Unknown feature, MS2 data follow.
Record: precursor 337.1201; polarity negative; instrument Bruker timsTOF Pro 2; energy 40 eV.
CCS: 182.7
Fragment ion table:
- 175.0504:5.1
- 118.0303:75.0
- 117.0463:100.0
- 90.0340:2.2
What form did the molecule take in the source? [M-H]-
Chemical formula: C19H18N2O4
Structural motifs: carboxylic acid, amide, nitrile, benzene ring
Deduced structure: Cc1ccc(C(CC(=O)O)NC(=O)COc2ccc(C#N)cc2)cc1
Compound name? 3-[2-(4-cyanophenoxy)acetamido]-3-(4-methylphenyl)propanoic acid
